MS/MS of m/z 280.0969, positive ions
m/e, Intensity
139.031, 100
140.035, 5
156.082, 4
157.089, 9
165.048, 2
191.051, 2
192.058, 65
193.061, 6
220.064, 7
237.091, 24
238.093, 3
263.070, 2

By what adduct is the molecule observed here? [M+H]+. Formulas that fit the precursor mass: C9H17N3O5S (+2.6 ppm), C12H14ClN5O (+3.4 ppm), C14H14FNO4 (-3.8 ppm), C9H18ClN5OS (-8.7 ppm); 31 CHNOPSFCl formulas within 10 ppm. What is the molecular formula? C12H14ClN5O. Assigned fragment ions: 237.091 C11H14ClN4+; 220.064 C11H11ClN3+; 139.031 C8H8Cl+. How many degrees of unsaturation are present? 8. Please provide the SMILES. Cc1cc(Cl)ccc1Cn1cc(CNC(N)=O)nn1. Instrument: Bruker timsTOF Pro 2. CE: 20 eV. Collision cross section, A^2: 166.2.
